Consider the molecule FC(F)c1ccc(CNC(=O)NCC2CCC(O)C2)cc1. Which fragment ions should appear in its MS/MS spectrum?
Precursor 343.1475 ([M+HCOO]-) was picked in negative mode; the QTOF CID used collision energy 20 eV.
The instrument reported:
+++ 30-100%	136.0568 [C8H7FN-] / 277.1356 [C15H18FN2O2-]
++ 5-30%	297.1446 [C15H19F2N2O2-] / 343.1455
